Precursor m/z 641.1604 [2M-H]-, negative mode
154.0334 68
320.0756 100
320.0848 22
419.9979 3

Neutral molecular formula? C16H16FNO3S. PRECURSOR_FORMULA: C32H31F2N2O6S2-. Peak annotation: 154.0334 C7H8NOS-. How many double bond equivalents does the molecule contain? 9. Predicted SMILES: Cc1cc(C(=O)NCC(C(=O)O)c2ccc(F)cc2)sc1C. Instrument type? Bruker timsTOF Pro 2. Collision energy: 20/40/60 eV combined. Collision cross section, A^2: 239.6.
